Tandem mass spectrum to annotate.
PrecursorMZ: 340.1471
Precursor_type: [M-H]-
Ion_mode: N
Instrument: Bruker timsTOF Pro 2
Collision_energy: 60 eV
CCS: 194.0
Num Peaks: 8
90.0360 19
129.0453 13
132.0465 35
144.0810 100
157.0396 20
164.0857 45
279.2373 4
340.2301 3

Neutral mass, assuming [M-H]-: 340.1471 + 1.0073 = 341.1544 Da.
Elemental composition C19H20FN3O2 (+1.2 ppm, RDBE 11), picked from 42 formulas within 10 ppm.
Interpreting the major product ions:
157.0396 C9H5N2O-, loss of C10H14FNO
144.0810 C10H10N-, loss of C9H9FN2O2
129.0453 C8H5N2-, loss of C11H14FNO2
Verdict: N-[4-(carbamoylmethyl)phenyl]-3-fluoro-4-(pyrrolidin-1-yl)benzamide, formula C19H20FN3O2, SMILES NC(=O)Cc1ccc(NC(=O)c2ccc(N3CCCC3)c(F)c2)cc1.
